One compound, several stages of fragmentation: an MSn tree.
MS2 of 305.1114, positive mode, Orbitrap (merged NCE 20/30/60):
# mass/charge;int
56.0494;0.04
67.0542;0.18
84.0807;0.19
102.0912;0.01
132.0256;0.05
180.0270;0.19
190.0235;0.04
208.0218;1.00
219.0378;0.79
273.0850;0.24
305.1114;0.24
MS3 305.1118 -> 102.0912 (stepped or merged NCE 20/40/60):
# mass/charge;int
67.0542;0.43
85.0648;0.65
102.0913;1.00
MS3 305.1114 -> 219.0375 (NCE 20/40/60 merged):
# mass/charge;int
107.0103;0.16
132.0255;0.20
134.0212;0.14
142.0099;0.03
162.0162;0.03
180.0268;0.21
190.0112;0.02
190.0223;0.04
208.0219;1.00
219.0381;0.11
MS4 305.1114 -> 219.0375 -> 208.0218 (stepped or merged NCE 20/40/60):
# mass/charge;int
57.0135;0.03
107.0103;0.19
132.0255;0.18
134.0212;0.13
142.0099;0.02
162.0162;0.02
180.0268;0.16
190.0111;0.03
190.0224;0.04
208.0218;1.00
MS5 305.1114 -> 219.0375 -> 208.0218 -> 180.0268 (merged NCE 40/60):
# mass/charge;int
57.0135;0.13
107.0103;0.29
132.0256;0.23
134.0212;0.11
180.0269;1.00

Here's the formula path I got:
C13H16F3N2O3+ -(C8H4F3NO2)-> C5H12NO+
C13H16F3N2O3+ -(C5H10O)-> C8H6F3N2O2+
Question: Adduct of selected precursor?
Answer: [M+H]+
Question: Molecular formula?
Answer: C13H15F3N2O3
Question: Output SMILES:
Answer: N1(C(=O)c2cc(C(F)(F)F)c[nH]c2=O)CCC(OC)CC1
